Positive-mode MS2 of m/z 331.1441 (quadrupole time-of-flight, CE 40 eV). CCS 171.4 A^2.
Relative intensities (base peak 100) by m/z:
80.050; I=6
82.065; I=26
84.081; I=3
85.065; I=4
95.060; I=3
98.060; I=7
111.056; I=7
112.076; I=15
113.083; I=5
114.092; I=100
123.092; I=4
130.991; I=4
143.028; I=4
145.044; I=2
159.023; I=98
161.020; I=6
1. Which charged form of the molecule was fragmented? [M+H]+
2. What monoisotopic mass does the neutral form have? 330.1362
3. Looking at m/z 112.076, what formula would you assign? C6H10NO+
4. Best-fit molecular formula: C13H22N4O4S
5. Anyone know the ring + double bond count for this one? 5
6. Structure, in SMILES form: CCn1cc(S(=O)(=O)N2CCCC2(COC)C(=O)NC)cn1
7. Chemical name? 1-[(1-ethyl-1H-pyrazol-4-yl)sulfonyl]-2-(methoxymethyl)-N-methylpyrrolidine-2-carboxamide
